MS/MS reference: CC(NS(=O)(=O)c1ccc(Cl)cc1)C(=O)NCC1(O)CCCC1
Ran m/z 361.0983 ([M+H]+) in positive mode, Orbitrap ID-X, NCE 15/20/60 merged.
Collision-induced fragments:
44.049 (4, C2H6N+), 53.038 (4, C4H5+), 79.054 (25, C6H7+), 81.070 (100, C6H9+), 93.033 (3), 98.096 (32, C6H12N+), 110.999 (3, C6H4Cl+), 111.044 (4, C6H7O2+), 129.010 (37), 139.006 (52), 158.967 (2, C6H4ClOS+), 174.962 (53, C6H4ClO2S+), 218.004 (80, C8H9ClNO2S+), 263.025 (37, C9H12ClN2O3S+), 343.088 (64, C15H20ClN2O3S+)
